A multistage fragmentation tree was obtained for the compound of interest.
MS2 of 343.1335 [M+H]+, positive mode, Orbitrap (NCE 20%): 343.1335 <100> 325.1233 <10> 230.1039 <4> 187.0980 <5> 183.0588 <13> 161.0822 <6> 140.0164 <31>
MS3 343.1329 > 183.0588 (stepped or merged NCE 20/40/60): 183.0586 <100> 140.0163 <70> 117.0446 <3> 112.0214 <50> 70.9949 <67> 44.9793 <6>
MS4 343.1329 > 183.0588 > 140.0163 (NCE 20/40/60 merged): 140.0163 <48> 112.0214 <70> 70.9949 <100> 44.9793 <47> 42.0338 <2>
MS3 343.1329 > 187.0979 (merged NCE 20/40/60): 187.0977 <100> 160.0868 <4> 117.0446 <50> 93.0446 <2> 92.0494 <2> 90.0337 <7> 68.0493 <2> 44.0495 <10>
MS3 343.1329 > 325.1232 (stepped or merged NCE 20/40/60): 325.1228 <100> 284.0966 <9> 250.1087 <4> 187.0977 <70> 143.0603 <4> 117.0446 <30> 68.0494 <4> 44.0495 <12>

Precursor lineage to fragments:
C16H19N6OS+ -(C8H8N4)-> C8H11N2OS+ -(C2H5N)-> C6H6NOS+
C16H19N6OS+ -(C6H8N2OS)-> C10H11N4+
C16H19N6OS+ -(H2O)-> C16H17N6S+
Question: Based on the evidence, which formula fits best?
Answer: C16H18N6OS
Question: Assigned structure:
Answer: C(CNc1cc(-n2cccc2)ncn1)NC(=O)c1sc(C)nc1C
